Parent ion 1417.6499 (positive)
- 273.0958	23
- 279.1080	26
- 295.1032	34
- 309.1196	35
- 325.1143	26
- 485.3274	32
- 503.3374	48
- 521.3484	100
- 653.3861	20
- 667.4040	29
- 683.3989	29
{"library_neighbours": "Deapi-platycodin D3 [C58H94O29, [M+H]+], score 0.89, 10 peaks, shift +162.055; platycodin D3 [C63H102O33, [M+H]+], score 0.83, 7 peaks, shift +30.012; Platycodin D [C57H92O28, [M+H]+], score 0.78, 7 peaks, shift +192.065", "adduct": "[M+H]+", "neutral_mass": "1416.6409", "formula": "C64H104O34", "precursor_ion": "C64H105O34+", "fragments": "325.1143 C12H21O10+, 309.1196 C12H21O9+, 295.1032 C11H19O9+, 279.1080 C11H19O8+", "np_class": "Terpenoids; Triterpenoids", "smiles": "CC1OC(OC2C(OC(=O)C34CCC(C)(C)CC3C3=CCC5C6(C)CC(O)C(OC7OC(COC8OC(COC9OC(CO)C(O)C(O)C9O)C(O)C(O)C8O)C(O)C(O)C7O)C(CO)(CO)C6CCC5(C)C3(C)CC4O)OCC(O)C2O)C(O)C(O)C1OC1OCC(O)C(O)C1O", "name": "Deapi-platycoside E", "main_genus": "Platycodon", "instrument": "Orbitrap ID-X", "collision_energy": "15% (normalized)"}
